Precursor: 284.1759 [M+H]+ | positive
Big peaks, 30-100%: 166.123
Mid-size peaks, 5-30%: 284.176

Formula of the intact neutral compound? C17H21N3O. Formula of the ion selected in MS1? C17H22N3O+. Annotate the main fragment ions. 166.123 C10H16NO+. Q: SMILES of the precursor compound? O=C(C1CCC1)N1CCCC1Cn1cnc2ccccc21. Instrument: Orbitrap ID-X. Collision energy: NCE 20.
